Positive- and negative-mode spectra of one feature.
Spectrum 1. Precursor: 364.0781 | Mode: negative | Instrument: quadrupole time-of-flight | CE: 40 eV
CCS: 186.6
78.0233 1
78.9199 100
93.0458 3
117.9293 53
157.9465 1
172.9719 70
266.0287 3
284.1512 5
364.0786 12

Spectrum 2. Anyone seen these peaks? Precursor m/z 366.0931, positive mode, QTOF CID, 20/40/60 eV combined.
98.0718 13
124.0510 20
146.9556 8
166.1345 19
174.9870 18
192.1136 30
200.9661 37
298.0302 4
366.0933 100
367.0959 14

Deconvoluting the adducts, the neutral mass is 365.0854 from 364.0781 as [M-H]-, 365.0858 from 366.0931 as [M+H]+.
- Which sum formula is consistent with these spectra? C15H20BrN5O
- Interpreted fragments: from the [M-H]- precursor, 284.1512 C15H18N5O-; 172.9719 C5H6BrN2-; 93.0458 C5H5N2-; 78.9199 Br-
- Structural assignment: CCc1n[nH]c(C(=O)Nc2cc(C3CCCC3)nn2C)c1Br
